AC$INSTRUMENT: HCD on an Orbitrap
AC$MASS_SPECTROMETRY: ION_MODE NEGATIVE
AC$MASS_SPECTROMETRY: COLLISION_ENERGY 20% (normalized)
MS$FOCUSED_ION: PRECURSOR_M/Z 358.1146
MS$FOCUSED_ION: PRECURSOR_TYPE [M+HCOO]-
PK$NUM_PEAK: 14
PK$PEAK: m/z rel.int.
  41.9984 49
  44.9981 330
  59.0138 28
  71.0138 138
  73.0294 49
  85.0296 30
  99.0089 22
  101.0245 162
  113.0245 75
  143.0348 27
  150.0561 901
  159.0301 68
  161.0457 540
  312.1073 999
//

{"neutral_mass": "313.1162", "diagnostic_ions": "113.0245 = hexuronic-acid or hexose ring fragment, 59.0138 = acetate or sugar cross-ring ion, 41.9984 = cyanate", "formula": "C14H19NO7", "class": "Lipids and lipid-like molecules > Fatty Acyls > Fatty acyl glycosides", "groups": "amide, alcohol, glycoside, benzene ring", "smiles": "NC(=O)C(OC1OC(CO)C(O)C(O)C1O)c1ccccc1"}
